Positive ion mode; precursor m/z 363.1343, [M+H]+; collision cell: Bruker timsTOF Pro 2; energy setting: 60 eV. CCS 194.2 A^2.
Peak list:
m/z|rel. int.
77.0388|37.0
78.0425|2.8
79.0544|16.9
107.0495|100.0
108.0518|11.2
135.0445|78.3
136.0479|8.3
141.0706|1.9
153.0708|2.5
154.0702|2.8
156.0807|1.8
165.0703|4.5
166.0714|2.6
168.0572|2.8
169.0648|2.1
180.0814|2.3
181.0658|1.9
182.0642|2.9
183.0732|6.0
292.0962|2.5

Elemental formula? C21H18N2O4
Write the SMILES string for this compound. Cc1ccc(O)cc1C(=O)Nc1ccc(Oc2cccc(C(N)=O)c2)cc1
